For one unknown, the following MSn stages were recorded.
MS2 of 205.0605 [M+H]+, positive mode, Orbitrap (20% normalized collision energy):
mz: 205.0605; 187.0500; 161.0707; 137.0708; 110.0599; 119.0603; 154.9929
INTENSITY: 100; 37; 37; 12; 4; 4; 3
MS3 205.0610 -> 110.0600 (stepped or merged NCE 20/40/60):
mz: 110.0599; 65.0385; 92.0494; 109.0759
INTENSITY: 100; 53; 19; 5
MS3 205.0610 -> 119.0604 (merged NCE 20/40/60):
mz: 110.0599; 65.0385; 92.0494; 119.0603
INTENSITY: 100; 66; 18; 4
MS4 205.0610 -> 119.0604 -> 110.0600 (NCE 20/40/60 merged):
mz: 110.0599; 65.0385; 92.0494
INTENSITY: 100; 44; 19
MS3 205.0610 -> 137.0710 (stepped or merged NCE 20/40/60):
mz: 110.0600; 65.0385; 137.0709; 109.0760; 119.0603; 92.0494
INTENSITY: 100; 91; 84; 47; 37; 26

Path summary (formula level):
C10H9N2O3+ -(C3H2O3)-> C7H7N2+
FORMULA: C10H8N2O3
NAME: 7-methyl-4-oxo-4H-pyrido[1,2-a]pyrimidine-3-carboxylic acid
SMILES: c1c(C)ccc2ncc(C(=O)O)c(=O)n12
